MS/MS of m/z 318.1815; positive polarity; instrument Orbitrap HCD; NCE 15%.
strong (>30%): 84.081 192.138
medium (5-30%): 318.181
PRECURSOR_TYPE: [M+H]+. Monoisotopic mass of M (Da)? 317.1739. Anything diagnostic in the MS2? 84.081 = tetrahydropyridinium (piperidine type). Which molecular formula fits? C17H23N3O3. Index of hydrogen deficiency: 8. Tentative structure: n1c(OC)cncc1OC1CCCN(C(=O)C2CC=CCC2)C1.
